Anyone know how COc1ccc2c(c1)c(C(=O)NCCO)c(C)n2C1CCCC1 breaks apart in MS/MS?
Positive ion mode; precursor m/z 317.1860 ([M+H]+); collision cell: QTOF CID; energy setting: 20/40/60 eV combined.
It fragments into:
117.0580/7|145.0535/14|147.0690/8|160.0765/5 "C10H10NO+"|162.0920/8 "C10H12NO+"|173.0481/20|188.0712/67 "C11H10NO2+"|215.1332/2 "C14H17NO+"|230.1546/5 "C15H20NO+"|256.1341/100 "C16H18NO2+"|317.1871/14 "C18H25N2O3+"
